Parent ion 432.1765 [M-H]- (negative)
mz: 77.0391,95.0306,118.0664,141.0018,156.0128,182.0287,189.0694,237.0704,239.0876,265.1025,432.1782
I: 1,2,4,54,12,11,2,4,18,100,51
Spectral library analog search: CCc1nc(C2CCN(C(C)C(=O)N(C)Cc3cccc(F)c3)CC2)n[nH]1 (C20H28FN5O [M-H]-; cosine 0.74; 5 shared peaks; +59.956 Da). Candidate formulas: C22H28FN3O3S (+0.5 ppm), C15H33Cl2N5O5 (-4.8 ppm), C22H28F5NS (-5.7 ppm), C27H28FNOS (-8.7 ppm); 150 CHNOPSFCl formulas within 10 ppm. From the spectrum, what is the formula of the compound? C22H28FN3O3S. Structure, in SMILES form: CC(C(=O)N(C)Cc1cccc(F)c1)N1CCC(NS(=O)(=O)c2ccccc2)CC1. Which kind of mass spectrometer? Bruker timsTOF Pro 2. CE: 40 eV. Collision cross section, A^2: 206.7.
